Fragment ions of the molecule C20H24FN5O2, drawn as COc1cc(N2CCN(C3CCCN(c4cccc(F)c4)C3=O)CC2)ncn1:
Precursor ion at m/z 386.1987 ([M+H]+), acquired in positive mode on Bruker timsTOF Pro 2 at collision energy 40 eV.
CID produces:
intense: 152.0826 164.0876 178.0983
moderate: 111.0558 137.0716 179.0969 205.1141 247.1556
